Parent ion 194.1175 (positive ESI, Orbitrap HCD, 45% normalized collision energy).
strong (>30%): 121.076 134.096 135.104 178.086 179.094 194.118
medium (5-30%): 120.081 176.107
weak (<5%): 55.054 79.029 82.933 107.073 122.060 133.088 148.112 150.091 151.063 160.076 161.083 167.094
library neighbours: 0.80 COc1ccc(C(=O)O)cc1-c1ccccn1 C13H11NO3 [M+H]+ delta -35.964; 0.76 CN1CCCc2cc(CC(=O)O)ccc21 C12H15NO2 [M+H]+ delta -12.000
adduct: [M+H]+
formula: C11H15NO2
